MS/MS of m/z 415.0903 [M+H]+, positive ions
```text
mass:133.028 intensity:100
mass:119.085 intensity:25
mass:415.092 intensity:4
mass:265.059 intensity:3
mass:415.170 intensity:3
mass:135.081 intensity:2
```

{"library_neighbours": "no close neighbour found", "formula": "C21H13F3N2O4", "fragments": "133.028 C8H5O2+", "name": "Talniflumate", "smiles": "O=C1OC(OC(=O)c2cccnc2Nc2cccc(C(F)(F)F)c2)c2ccccc21", "instrument": "Orbitrap ID-X", "collision_energy": "20% (normalized)"}
